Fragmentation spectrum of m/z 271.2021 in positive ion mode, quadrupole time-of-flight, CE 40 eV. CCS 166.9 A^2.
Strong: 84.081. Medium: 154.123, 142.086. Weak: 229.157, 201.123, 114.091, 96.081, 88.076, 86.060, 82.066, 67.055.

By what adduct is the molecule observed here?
[M+H]+
Deduce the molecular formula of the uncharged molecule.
C14H26N2O3
Any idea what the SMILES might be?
CC(C)OCC(=O)N1CCC(N2CCOCC2)C1C
